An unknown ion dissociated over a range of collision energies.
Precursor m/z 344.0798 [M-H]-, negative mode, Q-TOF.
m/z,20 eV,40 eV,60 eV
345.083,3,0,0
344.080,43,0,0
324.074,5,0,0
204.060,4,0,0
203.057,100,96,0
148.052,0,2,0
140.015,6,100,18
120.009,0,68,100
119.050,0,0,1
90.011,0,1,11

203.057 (C9H7N4O2-) rules the low-energy spectrum, and 120.009 (C6H2NO2-) rules the high-energy one.
- So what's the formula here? C15H12FN5O4
- Structure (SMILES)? O=C(NCCc1nnc(-c2ccco2)[nH]1)c1ccc([N+](=O)[O-])cc1F
